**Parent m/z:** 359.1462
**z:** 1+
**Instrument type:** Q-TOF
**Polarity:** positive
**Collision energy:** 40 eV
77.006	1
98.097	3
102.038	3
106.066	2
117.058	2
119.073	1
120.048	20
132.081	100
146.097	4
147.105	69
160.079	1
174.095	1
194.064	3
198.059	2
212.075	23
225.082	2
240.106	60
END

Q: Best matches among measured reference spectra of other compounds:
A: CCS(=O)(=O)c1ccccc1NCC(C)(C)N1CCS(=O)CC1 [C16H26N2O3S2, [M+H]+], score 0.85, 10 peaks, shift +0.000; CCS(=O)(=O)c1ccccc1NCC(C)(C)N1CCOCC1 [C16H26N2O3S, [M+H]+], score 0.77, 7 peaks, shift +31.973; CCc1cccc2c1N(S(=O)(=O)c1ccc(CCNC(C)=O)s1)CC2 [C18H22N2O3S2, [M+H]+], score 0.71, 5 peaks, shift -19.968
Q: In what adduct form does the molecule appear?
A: [M+H]+
Q: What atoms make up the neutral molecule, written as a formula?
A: C16H26N2O3S2
Q: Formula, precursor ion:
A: C16H27N2O3S2+
Q: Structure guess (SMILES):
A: CCS(=O)(=O)c1ccc(NCC(C)(C)N2CCS(=O)CC2)cc1
